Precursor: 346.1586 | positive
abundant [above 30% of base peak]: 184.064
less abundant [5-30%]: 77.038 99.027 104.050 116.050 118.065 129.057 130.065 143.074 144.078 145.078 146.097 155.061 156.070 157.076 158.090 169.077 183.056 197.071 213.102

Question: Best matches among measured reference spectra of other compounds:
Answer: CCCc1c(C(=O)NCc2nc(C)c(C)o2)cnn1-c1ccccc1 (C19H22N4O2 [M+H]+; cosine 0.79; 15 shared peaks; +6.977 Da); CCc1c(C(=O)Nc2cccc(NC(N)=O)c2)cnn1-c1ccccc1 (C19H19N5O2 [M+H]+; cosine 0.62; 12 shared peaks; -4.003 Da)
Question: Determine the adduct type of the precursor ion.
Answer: [M+H]+
Question: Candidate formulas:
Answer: C18H23N3O2S (+0.7 ppm), C13H18F3N7O (-3.4 ppm), C13H21F2N7S (-9.8 ppm); 57 CHNOPSFCl formulas within 10 ppm
Question: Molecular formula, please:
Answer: C18H23N3O2S
Question: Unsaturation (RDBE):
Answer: 9
Question: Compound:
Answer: N-[(3-hydroxythiolan-3-yl)methyl]-1-phenyl-5-propyl-1H-pyrazole-4-carboxamide
Question: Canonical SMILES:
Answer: CCCc1c(C(=O)NCC2(O)CCSC2)cnn1-c1ccccc1
Question: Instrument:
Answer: Bruker timsTOF Pro 2
Question: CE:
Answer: 60 eV
Question: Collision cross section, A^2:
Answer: 189.3
